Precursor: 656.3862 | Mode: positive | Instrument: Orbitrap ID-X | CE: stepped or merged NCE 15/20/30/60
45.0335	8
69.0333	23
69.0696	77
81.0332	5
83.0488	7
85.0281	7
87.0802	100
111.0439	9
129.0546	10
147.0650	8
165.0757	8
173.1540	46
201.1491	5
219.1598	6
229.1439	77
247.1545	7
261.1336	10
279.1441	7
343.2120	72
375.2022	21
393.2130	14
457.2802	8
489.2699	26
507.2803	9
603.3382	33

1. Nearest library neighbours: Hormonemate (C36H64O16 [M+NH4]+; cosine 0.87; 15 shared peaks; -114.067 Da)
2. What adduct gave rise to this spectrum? [M+NH4]+
3. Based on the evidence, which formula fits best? C30H54O14
4. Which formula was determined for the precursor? C30H58NO14+
5. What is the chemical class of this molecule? Depsipeptides
6. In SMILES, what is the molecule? CCC(C)C(O)C(=O)OC(C(=O)OC(C(=O)OC(C(=O)OCC(O)C(O)C(O)C(O)CO)C(C)CC)C(C)CC)C(C)CC
